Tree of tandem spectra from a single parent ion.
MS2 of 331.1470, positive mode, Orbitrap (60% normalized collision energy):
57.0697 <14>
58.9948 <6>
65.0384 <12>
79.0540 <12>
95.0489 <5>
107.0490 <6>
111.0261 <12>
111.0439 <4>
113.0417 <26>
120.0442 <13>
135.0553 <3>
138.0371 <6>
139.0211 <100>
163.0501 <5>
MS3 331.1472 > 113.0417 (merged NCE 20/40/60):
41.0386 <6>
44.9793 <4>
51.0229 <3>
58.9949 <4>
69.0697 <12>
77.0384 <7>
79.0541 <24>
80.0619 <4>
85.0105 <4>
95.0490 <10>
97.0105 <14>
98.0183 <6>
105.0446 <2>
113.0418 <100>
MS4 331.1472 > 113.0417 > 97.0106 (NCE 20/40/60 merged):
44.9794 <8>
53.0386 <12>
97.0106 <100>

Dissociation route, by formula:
C18H23N2O2S+ -(C12H14N2O2)-> C6H9S+ -(CH4)-> C5H5S+
{"adduct": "[M+H]+", "formula": "C18H22N2O2S", "smiles": "CCCCOc1cccc(C=NNC(=O)c2csc(C)c2C)c1"}
